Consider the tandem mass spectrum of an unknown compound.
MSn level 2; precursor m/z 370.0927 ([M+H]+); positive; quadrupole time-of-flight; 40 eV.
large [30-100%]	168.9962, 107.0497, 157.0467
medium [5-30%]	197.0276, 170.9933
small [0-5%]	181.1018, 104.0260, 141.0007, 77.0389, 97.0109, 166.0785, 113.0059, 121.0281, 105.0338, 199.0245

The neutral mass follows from [M+H]+ as 370.0927 - 1.0073 = 369.0854 Da.
126 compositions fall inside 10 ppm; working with C17H17F2NO4S (+2.1 ppm; RDBE 9).
Peak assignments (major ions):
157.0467 C8H7F2O+, loss of C9H11NO3S
107.0497 C7H7O+, loss of C10H11F2NO3S; hydroxybenzyl
Observed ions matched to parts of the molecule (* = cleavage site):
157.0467 *Cc1ccc(OC(F)F)cc1
107.0497 *Cc1ccc(O*)cc1
The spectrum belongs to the C17H17F2NO4S compound CCS(=O)(=O)c1ccccc1C(=O)NCc1ccc(OC(F)F)cc1.
